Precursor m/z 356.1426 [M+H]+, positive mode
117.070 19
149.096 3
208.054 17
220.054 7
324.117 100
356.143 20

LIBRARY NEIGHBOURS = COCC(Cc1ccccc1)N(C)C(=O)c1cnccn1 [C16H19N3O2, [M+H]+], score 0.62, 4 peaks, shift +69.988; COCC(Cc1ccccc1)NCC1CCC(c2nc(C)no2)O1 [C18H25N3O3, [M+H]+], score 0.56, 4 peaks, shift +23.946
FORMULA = C19H21N3O2S
SMILES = c1(SCC(Cc2ccccc2)OC)n[nH]c(-c2ccc(OC)cc2)n1
INSTRUMENT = Orbitrap ID-X
COLLISION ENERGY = NCE 20
